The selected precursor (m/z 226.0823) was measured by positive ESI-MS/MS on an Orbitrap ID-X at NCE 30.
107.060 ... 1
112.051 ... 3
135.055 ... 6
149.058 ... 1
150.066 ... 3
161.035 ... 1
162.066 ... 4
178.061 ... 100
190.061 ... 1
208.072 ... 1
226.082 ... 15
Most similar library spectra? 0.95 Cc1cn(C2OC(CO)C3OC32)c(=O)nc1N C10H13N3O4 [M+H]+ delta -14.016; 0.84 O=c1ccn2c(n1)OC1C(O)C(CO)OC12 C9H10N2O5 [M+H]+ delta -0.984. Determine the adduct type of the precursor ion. [M+H]+. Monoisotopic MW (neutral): 225.0750. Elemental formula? C9H11N3O4. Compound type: Ethers. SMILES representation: C(O)C1OC2C(Oc3nc(=N)ccn32)C1O.
